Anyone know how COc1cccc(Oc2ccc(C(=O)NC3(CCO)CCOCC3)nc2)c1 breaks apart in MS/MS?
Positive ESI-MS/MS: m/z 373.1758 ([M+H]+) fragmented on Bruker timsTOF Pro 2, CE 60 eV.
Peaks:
MEDIUM [5 to 30%] | 77.040 / 79.055 / 81.071 / 91.055 / 108.058 / 115.055 / 117.070 / 129.058 / 131.050 / 140.050 / 145.065 / 157.053 / 169.053 / 172.076
STRONG [over 30%] | 185.048 / 200.071
CCS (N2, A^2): 193.9
